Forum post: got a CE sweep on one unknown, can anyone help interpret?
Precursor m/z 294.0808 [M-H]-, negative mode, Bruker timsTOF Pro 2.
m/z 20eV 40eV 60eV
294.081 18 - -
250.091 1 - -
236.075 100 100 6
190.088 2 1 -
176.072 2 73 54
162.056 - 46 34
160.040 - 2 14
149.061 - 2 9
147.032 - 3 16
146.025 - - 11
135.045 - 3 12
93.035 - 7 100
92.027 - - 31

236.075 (C12H14NO2S-) dominates at low energy and 93.035 (C6H5O-) at high energy.
Q: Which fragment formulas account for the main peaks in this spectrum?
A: 236.075 C12H14NO2S-, 176.072 C10H10NO2-, 162.056 C9H8NO2-, 160.040 C9H6NO2-, 147.032 C8H5NO2-, 146.025 C8H4NO2-, 135.045 C8H7O2-, 93.035 C6H5O-
Q: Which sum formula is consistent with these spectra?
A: C14H17NO4S
Q: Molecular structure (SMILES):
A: CC1CN(C(=O)c2cccc(OCC(=O)O)c2)CCS1
Q: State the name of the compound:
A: 2-[3-(2-methylthiomorpholine-4-carbonyl)phenoxy]acetic acid
